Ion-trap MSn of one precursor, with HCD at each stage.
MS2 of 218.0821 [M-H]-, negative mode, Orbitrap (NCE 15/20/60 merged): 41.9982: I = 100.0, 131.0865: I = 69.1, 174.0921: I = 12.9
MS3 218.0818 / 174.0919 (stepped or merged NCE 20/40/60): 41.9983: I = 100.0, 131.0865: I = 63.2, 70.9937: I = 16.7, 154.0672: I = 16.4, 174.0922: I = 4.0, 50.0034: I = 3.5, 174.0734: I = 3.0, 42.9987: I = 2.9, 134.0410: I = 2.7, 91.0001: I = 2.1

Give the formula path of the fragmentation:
C12H12NO3-, minus CO2 gives C11H12NO-
Question: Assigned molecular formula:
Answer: C12H13NO3
Question: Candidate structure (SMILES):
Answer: O=C1CCC(C(=O)O)(c2ccccc2)CN1
Question: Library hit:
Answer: 6-oxo-3-phenylpiperidine-3-carboxylic acid
